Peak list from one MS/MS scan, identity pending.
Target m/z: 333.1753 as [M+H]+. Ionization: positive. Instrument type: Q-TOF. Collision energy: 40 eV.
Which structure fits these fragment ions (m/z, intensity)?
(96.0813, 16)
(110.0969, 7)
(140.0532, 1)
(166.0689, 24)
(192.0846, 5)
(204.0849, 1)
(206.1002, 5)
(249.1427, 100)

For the [M+H]+ case the neutral comes to 333.1753 - 1.0073 = 332.1680 Da.
Elemental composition C17H24N4OS (+2.8 ppm, RDBE 8), picked from 35 formulas within 10 ppm.
Main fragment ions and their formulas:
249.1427 C14H21N2S+, loss of C3H4N2O
206.1002 C12H16NS+, loss of C5H9N3O
192.0846 C11H14NS+, loss of C6H11N3O
166.0689 C9H12NS+, loss of C8H13N3O
110.0969 C7H12N+, loss of C10H13N3OS
96.0813 C6H10N+, loss of C11H15N3OS
Parts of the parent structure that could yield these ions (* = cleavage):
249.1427 *C(C)N1CCCC(c2nc3c(s2)CCCC3)C1
206.1002 *CCCC(C*)c1nc2c(s1)CCCC2
110.0969 *C1CCCN(C(*)C)C1
We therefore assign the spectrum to Cc1nnc(C(C)N2CCCC(c3nc4c(s3)CCCC4)C2)o1, a compound of formula C17H24N4OS.
Stereochemical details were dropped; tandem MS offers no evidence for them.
